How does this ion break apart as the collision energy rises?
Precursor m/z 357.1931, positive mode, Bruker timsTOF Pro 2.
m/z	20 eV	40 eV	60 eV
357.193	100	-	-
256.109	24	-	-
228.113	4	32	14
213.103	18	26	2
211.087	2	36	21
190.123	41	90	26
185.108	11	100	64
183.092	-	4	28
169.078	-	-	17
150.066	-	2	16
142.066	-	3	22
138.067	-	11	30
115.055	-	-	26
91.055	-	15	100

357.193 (C19H25N4O3+) rules the low-energy spectrum, and 91.055 (C7H7+) rules the high-energy one.
- Precursor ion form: [M+H]+
- Neutral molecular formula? C19H24N4O3
- Suggested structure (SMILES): C(=O)(Nc1cc(C(N)=O)n(C)c1)C(c1ccccc1)N1CCC(O)CC1
